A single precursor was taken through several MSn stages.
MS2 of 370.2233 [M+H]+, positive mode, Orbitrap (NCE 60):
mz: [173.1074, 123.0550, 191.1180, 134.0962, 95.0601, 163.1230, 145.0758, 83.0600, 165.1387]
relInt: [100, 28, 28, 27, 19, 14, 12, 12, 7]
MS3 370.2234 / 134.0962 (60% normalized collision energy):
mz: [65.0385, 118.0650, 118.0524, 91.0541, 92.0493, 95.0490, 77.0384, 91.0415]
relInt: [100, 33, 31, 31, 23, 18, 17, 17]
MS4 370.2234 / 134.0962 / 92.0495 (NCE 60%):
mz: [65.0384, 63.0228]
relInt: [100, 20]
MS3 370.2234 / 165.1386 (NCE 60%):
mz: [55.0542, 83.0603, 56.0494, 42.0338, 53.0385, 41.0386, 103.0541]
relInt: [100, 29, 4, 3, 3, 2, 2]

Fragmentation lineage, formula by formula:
C20H28N5O2+, minus C11H16N4O2 gives C9H12N+, minus C3H6 gives C6H6N+
C20H28N5O2+, minus C10H11N3O2 gives C10H17N2+
Write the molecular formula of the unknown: C20H27N5O2. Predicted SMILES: Cn1cc(C(=O)Nc2ccc(N3CCOCC3)cn2)c(C2CCCCC2)n1. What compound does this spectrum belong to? 3-cyclohexyl-1-methyl-N-[5-(morpholin-4-yl)pyridin-2-yl]-1H-pyrazole-4-carboxamide.
